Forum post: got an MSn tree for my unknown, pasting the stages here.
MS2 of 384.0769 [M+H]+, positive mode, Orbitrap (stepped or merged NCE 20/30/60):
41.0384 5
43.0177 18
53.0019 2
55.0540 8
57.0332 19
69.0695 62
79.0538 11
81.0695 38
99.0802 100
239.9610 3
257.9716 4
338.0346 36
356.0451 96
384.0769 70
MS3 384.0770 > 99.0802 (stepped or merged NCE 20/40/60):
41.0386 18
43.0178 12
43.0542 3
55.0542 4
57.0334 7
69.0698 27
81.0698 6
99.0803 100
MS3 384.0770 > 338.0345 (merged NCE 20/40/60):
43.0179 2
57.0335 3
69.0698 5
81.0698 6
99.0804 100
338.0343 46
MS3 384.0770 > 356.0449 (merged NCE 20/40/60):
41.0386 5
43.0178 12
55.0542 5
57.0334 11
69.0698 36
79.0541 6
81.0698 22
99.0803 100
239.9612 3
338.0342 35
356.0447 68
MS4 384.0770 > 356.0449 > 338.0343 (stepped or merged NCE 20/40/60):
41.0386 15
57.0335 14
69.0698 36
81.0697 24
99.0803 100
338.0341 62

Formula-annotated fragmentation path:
C18H20Cl2NO4+ -(C12H9Cl2NO3)-> C6H11O+
C18H20Cl2NO4+ -(C2H6O)-> C16H14Cl2NO3+
C18H20Cl2NO4+ -(C2H4)-> C16H16Cl2NO4+ -(H2O)-> C16H14Cl2NO3+
Deduce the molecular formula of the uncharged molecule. C18H19Cl2NO4
What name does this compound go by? ethyl 5,7-dichloro-1-[(oxan-4-yl)methyl]-4-oxo-1,4-dihydroquinoline-3-carboxylate
Q: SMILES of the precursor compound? c1(C(=O)OCC)cn(CC2CCOCC2)c2cc(Cl)cc(Cl)c2c1=O
